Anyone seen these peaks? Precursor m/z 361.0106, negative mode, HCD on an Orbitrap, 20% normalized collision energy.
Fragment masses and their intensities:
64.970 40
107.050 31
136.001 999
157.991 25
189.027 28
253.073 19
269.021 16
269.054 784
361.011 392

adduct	[M-H]-
formula	C13H9F3N2O5S
smiles	O=S(=O)(NCc1ccco1)c1ccc(-c2cc(C(F)(F)F)on2)o1
name	N-[(FURAN-2-YL)METHYL]-5-[5-(TRIFLUOROMETHYL)-1,2-OXAZOL-3-YL]FURAN-2-SULFONAMIDE
